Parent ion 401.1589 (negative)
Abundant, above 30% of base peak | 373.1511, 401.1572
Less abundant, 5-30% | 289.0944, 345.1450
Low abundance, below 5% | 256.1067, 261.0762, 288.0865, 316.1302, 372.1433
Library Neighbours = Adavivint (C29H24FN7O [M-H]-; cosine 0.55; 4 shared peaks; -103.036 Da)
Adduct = [M-H]-
Neutral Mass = 402.1665
Formula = C19H18N10O
Smiles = c1nn(C2CCOCC2)cc1Nc1ncc2nnn(-c3ccc4cn[nH]c4c3)c2n1
Name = GCN2-IN-1
Instrument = Orbitrap ID-X
Collision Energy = 20% (normalized)
